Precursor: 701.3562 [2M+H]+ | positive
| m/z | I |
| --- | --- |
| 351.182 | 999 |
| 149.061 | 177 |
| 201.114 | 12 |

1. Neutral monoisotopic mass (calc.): 350.1743
2. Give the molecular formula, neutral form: C20H22N4O2
3. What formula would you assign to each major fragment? 351.182 C20H23N4O2+, 149.061 C9H9O2+
4. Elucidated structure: COc1cc(C(=O)N2CCC(c3nnc4ccccn34)CC2)ccc1C
5. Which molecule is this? 1-(3-methoxy-4-methylbenzoyl)-4-{[1,2,4]triazolo[4,3-a]pyridin-3-yl}piperidine
6. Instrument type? Bruker timsTOF Pro 2
7. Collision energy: 40 eV
8. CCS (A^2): 265.9
